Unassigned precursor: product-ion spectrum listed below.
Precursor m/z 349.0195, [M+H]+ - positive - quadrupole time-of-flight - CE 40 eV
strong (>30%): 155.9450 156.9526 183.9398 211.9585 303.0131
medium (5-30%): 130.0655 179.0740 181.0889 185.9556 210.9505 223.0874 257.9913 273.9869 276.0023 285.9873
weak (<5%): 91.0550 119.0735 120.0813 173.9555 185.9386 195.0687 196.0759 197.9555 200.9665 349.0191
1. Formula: C15H13BrN2O3
2. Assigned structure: c1cccc(CC(NC(=O)c2cncc(Br)c2)C(=O)O)c1
